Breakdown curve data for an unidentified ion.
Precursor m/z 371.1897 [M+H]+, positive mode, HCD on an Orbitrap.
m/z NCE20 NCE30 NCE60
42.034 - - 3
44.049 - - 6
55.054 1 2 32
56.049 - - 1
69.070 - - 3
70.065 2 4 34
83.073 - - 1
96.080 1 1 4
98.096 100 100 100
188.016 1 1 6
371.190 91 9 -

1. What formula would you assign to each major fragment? 98.096 C6H12N+, 70.065 C4H8N+, 55.054 C4H7+
2. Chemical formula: C20H26N4OS
3. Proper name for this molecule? 1-(1-METHYLPIPERIDIN-4-YL)-4-[6-(THIOPHEN-2-YL)PYRIDINE-3-CARBONYL]PIPERAZINE
4. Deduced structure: CN1CCC(N2CCN(C(=O)c3ccc(-c4cccs4)nc3)CC2)CC1
